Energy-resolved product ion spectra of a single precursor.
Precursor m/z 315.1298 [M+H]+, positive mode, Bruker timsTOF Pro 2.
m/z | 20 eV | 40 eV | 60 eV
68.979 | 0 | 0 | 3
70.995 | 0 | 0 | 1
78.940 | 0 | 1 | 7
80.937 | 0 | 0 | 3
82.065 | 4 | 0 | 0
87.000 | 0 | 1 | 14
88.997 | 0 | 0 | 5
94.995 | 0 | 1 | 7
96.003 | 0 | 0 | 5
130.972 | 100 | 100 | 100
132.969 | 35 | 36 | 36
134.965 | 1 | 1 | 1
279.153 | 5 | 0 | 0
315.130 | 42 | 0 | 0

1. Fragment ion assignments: 130.972 C5H4ClS+
2. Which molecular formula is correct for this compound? C15H23ClN2OS
3. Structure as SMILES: CCCCC(=O)NC1CCN(Cc2ccc(Cl)s2)CC1
